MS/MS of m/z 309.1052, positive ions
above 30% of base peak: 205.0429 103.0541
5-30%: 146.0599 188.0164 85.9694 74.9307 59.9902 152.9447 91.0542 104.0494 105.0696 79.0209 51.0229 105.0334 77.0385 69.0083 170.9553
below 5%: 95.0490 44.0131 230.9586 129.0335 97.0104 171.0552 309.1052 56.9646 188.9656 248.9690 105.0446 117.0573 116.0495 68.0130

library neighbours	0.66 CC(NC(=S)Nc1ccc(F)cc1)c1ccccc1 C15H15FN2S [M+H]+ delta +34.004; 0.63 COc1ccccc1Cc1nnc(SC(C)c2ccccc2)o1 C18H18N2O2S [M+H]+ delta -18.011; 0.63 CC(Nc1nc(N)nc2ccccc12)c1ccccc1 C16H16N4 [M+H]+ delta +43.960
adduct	[M+H]+
neutral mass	308.0983
candidate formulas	C17H18ClFO2 (0.0 ppm), C16H18FO3P (+0.5 ppm), C18H16N2OS (-1.3 ppm), C20H17ClO (+3.7 ppm), C10H15ClF2N6O (+5.0 ppm); 26 CHNOPSFCl formulas within 5 ppm
formula	C18H16N2OS
fragments	205.0429 C10H9N2OS+; 188.0164 C10H6NOS+; 105.0696 C8H9+; 103.0541 C8H7+; 91.0542 C7H7+; 77.0385 C6H5+
diagnostic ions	91.0542 = benzyl/tropylium; 77.0385 = phenyl
smiles	c1cccc(C(C)Sc2nc(=O)cc(-c3ccccc3)[nH]2)c1
instrument	Orbitrap ID-X, MSn scans merged into one pseudo-MS2
collision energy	NCE 15/20/40/60 merged
